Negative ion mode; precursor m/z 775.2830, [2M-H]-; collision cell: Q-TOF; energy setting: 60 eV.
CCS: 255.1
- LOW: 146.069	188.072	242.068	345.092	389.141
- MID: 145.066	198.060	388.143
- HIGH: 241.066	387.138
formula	C20H24N2O4S
groups	amide, phenol, sulfonamide, benzene ring
smiles	C1CCC(NC(=O)c2cccc(S(=O)(=O)NC(C)C)c2)c2cccc(O)c21
name	N-(5-hydroxy-1,2,3,4-tetrahydronaphthalen-1-yl)-3-[(propan-2-yl)sulfamoyl]benzamide
